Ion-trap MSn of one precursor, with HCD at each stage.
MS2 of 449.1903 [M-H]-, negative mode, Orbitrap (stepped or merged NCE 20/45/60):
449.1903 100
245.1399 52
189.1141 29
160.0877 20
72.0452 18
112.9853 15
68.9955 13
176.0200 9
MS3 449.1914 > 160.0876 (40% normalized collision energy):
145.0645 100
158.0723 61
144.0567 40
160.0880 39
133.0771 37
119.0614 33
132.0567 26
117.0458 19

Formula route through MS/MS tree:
C21H24F3N6O2- -(C12H14F3N3O2)-> C9H10N3-
- What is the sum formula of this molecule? C21H25F3N6O2
- Structural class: Organoheterocyclic compounds > Pyridopyrimidines
- Give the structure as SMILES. C1Cc2ncnc(NC3CCN(C(=O)CC)C3)c2CN1c1cnc(OC)c(C(F)(F)F)c1
- Substance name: Leniolisib
